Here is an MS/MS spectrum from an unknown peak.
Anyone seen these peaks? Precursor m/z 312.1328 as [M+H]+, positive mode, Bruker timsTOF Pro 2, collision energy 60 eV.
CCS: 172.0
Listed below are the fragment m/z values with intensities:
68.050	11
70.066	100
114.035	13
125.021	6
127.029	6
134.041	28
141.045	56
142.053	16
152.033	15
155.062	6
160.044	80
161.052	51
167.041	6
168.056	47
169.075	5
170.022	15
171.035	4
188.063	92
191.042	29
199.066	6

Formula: C15H16F3N3O
Smiles: CCC(=O)N1CCC(Nc2cc(C#N)ccc2C(F)(F)F)C1
